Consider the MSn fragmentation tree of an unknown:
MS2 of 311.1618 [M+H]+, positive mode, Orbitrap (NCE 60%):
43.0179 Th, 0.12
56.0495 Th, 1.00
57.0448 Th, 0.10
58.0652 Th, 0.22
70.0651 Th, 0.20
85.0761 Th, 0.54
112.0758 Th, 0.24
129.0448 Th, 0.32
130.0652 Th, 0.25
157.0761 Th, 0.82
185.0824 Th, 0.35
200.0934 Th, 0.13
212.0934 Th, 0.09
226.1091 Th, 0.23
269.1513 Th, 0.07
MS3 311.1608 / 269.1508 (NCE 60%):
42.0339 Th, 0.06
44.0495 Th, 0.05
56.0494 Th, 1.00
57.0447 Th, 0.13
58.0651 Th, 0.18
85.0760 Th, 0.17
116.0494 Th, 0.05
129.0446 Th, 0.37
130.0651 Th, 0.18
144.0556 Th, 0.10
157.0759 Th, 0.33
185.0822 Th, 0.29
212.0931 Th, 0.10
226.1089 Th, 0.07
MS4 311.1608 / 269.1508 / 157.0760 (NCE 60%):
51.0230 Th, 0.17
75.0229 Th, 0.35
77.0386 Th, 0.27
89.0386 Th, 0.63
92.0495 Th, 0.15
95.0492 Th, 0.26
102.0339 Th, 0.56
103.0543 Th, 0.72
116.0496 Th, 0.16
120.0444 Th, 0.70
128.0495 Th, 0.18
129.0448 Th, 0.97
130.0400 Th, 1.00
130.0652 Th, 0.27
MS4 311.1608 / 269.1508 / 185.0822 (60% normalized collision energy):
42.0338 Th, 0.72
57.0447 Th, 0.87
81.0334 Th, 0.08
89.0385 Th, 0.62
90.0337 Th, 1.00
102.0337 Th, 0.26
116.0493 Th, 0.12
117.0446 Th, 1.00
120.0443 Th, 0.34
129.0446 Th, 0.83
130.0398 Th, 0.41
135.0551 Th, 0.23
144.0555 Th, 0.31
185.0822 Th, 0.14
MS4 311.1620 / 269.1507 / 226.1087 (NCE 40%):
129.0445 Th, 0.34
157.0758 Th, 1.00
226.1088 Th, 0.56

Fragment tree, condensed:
C16H19N6O+, minus C2H2O gives C14H17N6+, minus C4H8N2 gives C10H9N4+
C16H19N6O+, minus C2H2O gives C14H17N6+, minus C2H5N gives C12H12N5+
1. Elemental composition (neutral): C16H18N6O
2. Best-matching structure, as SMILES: CC(=O)N1CCN(c2nn3c(C)nnc3c3ccccc23)CC1
